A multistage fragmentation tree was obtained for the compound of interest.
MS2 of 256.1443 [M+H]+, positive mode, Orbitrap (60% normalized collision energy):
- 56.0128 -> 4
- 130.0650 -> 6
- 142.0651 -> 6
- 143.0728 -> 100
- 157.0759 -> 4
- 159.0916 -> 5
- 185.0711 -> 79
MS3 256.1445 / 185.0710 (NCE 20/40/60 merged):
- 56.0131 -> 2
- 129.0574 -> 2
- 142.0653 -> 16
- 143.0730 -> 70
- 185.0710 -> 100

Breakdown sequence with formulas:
C15H18N3O+, minus C4H9N gives C11H9N2O+
{"formula": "C15H17N3O", "smiles": "C(NC(=O)NCc1ccc2ncccc2c1)C1CC1"}
